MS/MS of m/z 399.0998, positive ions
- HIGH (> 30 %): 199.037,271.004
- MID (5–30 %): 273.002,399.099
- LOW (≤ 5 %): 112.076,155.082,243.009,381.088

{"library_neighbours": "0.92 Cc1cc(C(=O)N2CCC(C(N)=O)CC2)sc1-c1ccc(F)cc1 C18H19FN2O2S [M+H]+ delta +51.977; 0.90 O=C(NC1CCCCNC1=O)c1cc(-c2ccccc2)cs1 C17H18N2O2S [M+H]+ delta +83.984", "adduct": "[M+H]+", "formula": "C18H17F3N2O3S", "fragments": "381.088 C18H16F3N2O2S+, 271.004 C12H6F3O2S+, 112.076 C6H10NO+", "name": "N-[(2-methyl-5-oxopyrrolidin-2-yl)methyl]-5-[4-(trifluoromethoxy)phenyl]thiophene-2-carboxamide", "smiles": "CC1(CNC(=O)c2ccc(-c3ccc(OC(F)(F)F)cc3)s2)CCC(=O)N1", "instrument": "Bruker timsTOF Pro 2", "collision_energy": "stepped 20/40/60 eV", "ccs": "200.6"}
